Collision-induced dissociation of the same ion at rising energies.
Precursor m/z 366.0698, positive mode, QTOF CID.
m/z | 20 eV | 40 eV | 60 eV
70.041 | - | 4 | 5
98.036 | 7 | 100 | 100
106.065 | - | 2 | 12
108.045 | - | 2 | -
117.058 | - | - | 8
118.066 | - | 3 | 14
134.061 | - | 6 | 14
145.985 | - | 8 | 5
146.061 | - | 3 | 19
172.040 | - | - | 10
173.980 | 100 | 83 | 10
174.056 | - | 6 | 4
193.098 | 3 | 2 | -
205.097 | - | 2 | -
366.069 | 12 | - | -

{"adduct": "[M+H]+", "fragments": "173.980 C4H4N3OS2+; 172.040 C10H6NO2+; 146.061 C9H8NO+; 134.061 C8H8NO+; 118.066 C8H8N+; 106.065 C7H8N+", "formula": "C14H15N5O3S2", "smiles": "CNC(=O)C1CN(C(=O)CSc2nnc(N)s2)c2ccccc2O1", "name": "4-{2-[(5-amino-1,3,4-thiadiazol-2-yl)sulfanyl]acetyl}-N-methyl-3,4-dihydro-2H-1,4-benzoxazine-2-carboxamide"}
